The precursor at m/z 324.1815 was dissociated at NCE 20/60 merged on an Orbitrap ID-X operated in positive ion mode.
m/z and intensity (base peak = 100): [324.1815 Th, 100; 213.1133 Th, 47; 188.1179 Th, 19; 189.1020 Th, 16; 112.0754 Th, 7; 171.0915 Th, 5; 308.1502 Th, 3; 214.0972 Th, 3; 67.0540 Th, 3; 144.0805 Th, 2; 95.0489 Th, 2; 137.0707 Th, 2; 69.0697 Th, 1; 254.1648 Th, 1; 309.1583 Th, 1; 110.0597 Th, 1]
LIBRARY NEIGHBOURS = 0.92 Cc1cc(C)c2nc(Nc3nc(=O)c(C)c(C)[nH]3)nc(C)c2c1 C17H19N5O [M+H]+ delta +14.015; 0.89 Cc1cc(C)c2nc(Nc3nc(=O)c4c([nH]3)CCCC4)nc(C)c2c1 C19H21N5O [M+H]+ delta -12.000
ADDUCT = [M+H]+
NEUTRAL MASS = 323.1746
FORMULA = C18H21N5O
PRECURSOR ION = C18H22N5O+
SMILES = Cc1cc2nc(Nc3nc(=O)cc(C(C)C)[nH]3)nc(C)c2cc1C
